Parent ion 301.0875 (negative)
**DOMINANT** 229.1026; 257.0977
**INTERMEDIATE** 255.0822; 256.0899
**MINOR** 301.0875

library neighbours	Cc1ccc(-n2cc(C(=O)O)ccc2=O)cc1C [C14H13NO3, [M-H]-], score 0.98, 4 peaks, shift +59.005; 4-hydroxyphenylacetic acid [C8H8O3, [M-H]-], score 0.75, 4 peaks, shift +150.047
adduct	[M-H]-
neutral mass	302.0943
formula	C20H14O3
neutral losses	CO2 (carbon dioxide) to 257.0977, CH2O2 (formic acid (or H2O + CO)) to 255.0822
groups	carboxylic acid; ketone; benzene ring
smiles	c1(C(=O)c2ccccc2C(=O)O)ccc2c3c(cccc13)CC2
instrument	Orbitrap ID-X
collision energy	NCE 30%
